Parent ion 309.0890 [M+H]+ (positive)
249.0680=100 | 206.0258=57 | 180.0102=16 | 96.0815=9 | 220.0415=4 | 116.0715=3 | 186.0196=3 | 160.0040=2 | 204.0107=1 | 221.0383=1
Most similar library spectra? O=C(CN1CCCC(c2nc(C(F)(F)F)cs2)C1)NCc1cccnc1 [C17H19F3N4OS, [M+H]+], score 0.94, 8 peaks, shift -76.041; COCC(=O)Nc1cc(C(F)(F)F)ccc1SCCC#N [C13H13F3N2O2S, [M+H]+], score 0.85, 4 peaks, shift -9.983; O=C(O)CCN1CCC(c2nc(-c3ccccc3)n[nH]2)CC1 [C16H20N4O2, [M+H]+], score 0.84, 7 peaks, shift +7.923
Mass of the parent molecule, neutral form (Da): 308.0806
Formula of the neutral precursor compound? C12H15F3N2O2S
Which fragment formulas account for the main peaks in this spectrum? 249.0680 C10H12F3N2S+, 220.0415 C11H10NO2S+, 206.0258 C10H8NO2S+, 180.0102 C8H6NO2S+, 96.0815 C6H10N+
Inferred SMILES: O=C(O)CCN1CCCC(c2nc(C(F)(F)F)cs2)C1
Which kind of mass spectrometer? Bruker timsTOF Pro 2
Energy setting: 40 eV
Collision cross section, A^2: 168.2
